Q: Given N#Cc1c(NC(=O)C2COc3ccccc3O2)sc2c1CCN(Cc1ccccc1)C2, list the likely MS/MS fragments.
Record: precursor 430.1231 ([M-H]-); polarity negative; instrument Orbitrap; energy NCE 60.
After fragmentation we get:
>30%: 93.0339 [C6H5O-] / 121.0288 [C7H5O2-]. 5-30%: 149.0229 / 150.0249 [C7H6N2S-] / 161.0170 [C8H5N2S-] / 311.0487 [C16H11N2O3S-]. <5%: 109.0289 [C6H5O2-] / 203.0275 [C10H7N2OS-].
